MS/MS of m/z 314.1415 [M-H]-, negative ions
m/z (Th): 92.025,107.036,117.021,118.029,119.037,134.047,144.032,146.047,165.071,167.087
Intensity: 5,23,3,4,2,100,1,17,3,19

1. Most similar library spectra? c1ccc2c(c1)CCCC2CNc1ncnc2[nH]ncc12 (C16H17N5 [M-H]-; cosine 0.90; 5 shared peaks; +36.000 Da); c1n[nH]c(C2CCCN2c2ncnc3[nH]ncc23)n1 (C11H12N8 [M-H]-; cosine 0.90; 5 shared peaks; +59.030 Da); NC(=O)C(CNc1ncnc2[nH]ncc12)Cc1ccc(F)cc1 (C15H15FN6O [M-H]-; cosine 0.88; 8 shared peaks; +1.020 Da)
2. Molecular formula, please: C19H17N5
3. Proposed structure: c1ccc(C(CNc2ncnc3nc[nH]c23)c2ccccc2)cc1
4. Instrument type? Bruker timsTOF Pro 2
5. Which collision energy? 40 eV
6. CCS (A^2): 181.1
